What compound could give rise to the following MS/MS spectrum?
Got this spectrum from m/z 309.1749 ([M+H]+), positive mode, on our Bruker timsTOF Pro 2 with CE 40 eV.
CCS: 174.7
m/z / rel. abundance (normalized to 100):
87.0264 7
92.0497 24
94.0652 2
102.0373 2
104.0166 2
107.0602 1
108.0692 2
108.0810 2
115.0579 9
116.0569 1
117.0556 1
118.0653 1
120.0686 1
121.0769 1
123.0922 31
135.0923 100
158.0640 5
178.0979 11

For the [M+H]+ case the neutral comes to 309.1749 - 1.0073 = 308.1676 Da.
Neutral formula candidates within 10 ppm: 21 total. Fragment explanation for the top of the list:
C15H24N4OS +1.8 ppm, 99%
C10H19F3N8 -2.8 ppm, 91%
C8H21FN10S +6.8 ppm, 99%
C16H25N2O2P +7.3 ppm, 88%
C15H21FN4O2 +9.0 ppm, 88%
The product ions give C15H24N4OS and C8H21FN10S the same support; formula: C15H24N4OS (+1.8 ppm, RDBE 6).
Fragment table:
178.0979 C9H12N3O+, loss of C6H13NS
158.0640 C7H12NOS+, loss of C8H13N3
135.0923 C8H11N2+, loss of C7H14N2OS
123.0922 C7H11N2+, loss of C8H14N2OS
115.0579 C6H11S+, loss of C9H14N4O
92.0497 C6H6N+, loss of C9H19N3OS
87.0264 C4H7S+, loss of C11H18N4O
Substructure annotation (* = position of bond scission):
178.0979 *C(=O)NCc1cccnc1N(C)C
158.0640 *C(=O)N1CCSC(C)C1C
135.0923 *Cc1cccnc1N(C)C
123.0922 *c1cccnc1N(C)C
Final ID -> CC1SCCN(C(=O)NCc2cccnc2N(C)C)C1C | C15H24N4OS
